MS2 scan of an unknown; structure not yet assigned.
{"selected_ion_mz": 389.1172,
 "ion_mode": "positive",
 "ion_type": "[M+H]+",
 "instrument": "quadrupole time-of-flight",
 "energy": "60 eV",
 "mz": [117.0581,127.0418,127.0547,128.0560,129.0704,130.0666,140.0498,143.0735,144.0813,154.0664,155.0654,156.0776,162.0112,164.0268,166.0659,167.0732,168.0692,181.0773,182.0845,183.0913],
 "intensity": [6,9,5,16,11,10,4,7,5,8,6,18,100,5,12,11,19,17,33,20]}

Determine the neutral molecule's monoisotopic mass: 388.1091. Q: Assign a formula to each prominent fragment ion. 183.0913 C12H11N2+, 182.0845 C12H10N2+, 167.0732 C12H9N+, 166.0659 C12H8N+, 162.0112 C9H5ClN+, 154.0664 C11H8N+, 130.0666 C9H8N+, 127.0418 C9H5N+. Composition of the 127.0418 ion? C9H5N+. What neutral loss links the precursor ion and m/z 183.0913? C10H7ClN2O. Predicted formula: C22H17ClN4O. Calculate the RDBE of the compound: 16. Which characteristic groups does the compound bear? amide; benzene ring; pyridine; pyrazole; aryl chloride. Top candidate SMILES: O=C(c1ccc2ccc(Cl)cc2n1)N1CCc2c(cnn2-c2ccccc2)C1.
